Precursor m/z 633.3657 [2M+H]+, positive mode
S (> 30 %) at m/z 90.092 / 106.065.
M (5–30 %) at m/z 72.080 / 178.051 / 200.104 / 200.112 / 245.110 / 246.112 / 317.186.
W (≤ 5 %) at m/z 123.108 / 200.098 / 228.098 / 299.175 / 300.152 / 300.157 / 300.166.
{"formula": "C18H24N2O3", "rdbe": "8", "smiles": "CCC(CO)NC(=O)Cc1ccc(NC(=O)C2CC=CC2)cc1", "name": "N-(4-{[(1-hydroxybutan-2-yl)carbamoyl]methyl}phenyl)cyclopent-3-ene-1-carboxamide", "instrument": "Bruker timsTOF Pro 2", "collision_energy": "60 eV", "ccs": "246.0"}
